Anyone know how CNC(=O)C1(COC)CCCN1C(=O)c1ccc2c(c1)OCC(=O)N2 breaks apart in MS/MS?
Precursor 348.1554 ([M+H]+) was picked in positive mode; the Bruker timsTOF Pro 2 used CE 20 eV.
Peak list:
major (over 30%): m/z 176.0366,289.1171 [C15H17N2O4+]
moderate (5 to 30%): m/z 316.1290 [C16H18N3O4+],317.1100,317.1258 [C17H19NO5+]
minor (up to 5%): m/z 114.0917 [C6H12NO+],177.0344,291.1350 [C15H19N2O4+]
Collision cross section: 254.8
